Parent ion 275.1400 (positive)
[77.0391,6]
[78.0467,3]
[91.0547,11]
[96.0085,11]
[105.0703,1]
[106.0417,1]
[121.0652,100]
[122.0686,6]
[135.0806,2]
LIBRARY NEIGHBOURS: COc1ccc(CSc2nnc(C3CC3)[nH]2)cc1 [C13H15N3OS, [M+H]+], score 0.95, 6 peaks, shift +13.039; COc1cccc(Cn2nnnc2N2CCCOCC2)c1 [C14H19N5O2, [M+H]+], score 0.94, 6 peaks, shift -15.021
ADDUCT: [M+H]+
CANDIDATE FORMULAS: C12H19FN2O4 (-0.6 ppm), C15H18N2O3 (+3.6 ppm), C9H20F2N2O5 (-4.8 ppm), C10H19ClN6O (+6.7 ppm); 20 CHNOPSFCl formulas within 10 ppm
FORMULA: C15H18N2O3
PRECURSOR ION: C15H19N2O3+
SMILES: c1cc(CC(C)CNC(=O)c2ccon2)ccc1OC
INSTRUMENT: Bruker timsTOF Pro 2
COLLISION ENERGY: 40 eV
